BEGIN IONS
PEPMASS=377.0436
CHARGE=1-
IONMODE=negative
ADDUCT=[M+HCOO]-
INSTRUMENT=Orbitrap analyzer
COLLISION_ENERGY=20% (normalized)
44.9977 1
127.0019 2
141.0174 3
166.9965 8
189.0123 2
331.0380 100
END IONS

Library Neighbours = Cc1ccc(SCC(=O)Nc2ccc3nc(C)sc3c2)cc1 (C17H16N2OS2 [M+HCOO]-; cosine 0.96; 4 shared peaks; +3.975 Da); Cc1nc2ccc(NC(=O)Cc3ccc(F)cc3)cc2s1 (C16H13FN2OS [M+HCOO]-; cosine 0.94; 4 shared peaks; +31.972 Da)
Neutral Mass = 332.0453
Candidate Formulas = C16H13FN2OS2 (+0.2 ppm), C16H5FN6O2 (-1.2 ppm), C11H8F4N6S (-4.0 ppm); 54 CHNOPSFCl formulas within 5 ppm
Formula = C16H13FN2OS2
Precursor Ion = C17H14FN2O3S2-
Fragments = 331.0380 C16H12FN2OS2-; 141.0174 C7H6FS-
Smiles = Cc1nc2cc(NC(=O)CSc3ccc(F)cc3)ccc2s1
